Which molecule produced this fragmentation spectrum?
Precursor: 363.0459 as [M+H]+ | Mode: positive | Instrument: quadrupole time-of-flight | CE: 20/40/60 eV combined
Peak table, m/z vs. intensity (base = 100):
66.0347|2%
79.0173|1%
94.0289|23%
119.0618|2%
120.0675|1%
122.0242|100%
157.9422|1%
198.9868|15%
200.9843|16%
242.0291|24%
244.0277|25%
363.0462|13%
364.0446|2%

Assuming [M+H]+, what neutral mass results? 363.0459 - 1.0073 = 362.0386 Da.
Elemental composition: C15H15BrN4O2, +2.2 ppm, RDBE 10.
Product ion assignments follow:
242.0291 C9H13BrN3+, loss of C6H3NO2
198.9868 C7H8BrN2+, loss of C8H8N2O2
122.0242 C6H4NO2+, loss of C9H12BrN3
94.0289 C5H4NO+, loss of C10H12BrN3O
In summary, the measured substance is O=C(c1ccc(O)nc1)N1CCN(c2ccc(Br)cn2)CC1, of composition C15H15BrN4O2.
